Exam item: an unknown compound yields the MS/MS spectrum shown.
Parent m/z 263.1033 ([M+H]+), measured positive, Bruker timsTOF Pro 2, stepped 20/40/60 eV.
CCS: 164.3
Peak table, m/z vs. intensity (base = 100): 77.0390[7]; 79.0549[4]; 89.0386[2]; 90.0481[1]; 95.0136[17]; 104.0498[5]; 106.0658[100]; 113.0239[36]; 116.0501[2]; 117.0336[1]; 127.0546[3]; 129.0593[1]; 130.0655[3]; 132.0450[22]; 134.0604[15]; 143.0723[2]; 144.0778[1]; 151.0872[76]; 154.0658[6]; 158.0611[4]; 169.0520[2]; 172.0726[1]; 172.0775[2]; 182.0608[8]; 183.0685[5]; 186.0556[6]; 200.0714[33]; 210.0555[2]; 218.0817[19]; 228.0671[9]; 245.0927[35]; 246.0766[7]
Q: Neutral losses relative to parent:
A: H2O (water) to 245.0927; CH3NO (formamide (or NH3 + CO)) to 218.0817
Q: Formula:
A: C13H14N2O4
Q: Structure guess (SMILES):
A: NC(=O)Cc1ccc(NC(=O)C2(C(=O)O)CC2)cc1
Q: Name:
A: 1-{[4-(carbamoylmethyl)phenyl]carbamoyl}cyclopropane-1-carboxylic acid
